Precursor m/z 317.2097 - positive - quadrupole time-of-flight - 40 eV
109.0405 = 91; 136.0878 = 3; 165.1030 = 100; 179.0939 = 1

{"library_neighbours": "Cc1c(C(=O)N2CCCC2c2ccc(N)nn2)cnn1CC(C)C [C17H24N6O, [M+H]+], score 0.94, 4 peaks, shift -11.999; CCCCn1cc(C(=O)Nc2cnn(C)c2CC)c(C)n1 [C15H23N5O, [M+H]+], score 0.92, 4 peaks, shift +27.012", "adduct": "[M+H]+", "neutral_mass": "316.2012", "candidate_formulas": "C14H29N4O2P (-1.2 ppm), C10H26F2N6O3 (-3.2 ppm), C18H27F3O (+3.2 ppm), C16H24N6O (+4.0 ppm), C16H32N2S2 (+5.5 ppm); 16 CHNOPSFCl formulas within 10 ppm", "formula": "C16H24N6O", "rdbe": "8", "smiles": "CCCCn1cc(C(=O)N2CCCC2c2n[nH]c(C)n2)c(C)n1"}
